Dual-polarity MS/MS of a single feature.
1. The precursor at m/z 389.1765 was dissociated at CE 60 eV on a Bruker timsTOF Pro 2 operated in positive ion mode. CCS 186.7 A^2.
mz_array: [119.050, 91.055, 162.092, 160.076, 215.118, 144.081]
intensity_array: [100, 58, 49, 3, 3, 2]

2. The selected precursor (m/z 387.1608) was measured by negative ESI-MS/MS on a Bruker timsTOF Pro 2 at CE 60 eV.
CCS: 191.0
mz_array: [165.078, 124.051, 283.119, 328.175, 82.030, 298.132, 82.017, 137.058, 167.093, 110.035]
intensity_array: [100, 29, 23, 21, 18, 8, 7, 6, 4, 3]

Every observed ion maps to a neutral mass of 388.1692 from 389.1765 as [M+H]+, 388.1681 from 387.1608 as [M-H]-.
formula: C18H24N6O2S
fragments: from the [M+H]+ precursor, 162.092 C10H12NO+; 119.050 C8H7O+; 91.055 C7H7+
smiles: N(C)(C)Cc1ccccc1C(=O)N1CCN(CC(=O)Nc2nncs2)CC1
